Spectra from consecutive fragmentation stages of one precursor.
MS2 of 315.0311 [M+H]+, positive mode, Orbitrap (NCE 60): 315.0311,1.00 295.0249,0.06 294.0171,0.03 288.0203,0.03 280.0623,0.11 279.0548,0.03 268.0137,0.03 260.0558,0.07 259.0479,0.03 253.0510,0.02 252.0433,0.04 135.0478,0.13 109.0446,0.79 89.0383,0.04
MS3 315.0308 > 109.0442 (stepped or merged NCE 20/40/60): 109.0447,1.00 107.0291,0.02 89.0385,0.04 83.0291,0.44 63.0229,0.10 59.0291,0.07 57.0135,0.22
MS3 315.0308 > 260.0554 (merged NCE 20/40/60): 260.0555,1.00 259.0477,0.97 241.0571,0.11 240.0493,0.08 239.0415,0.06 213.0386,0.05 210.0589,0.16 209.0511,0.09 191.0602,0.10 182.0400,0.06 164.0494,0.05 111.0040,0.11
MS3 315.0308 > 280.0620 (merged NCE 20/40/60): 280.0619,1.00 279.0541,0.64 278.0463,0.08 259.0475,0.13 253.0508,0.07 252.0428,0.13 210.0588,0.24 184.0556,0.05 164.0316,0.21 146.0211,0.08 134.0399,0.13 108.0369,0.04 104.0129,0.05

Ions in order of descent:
C14H8ClF4N2+ -(ClFH)-> C14H7F3N2+
C14H8ClF4N2+ -(Cl)-> C14H8F4N2+
Candidate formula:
C14H7ClF4N2
Structure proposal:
c1(F)ccc(-c2cn3cc(C(F)(F)F)cc(Cl)c3n2)cc1
What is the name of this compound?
8-chloro-2-(4-fluorophenyl)-6-(trifluoromethyl)imidazo[1,2-a]pyridine
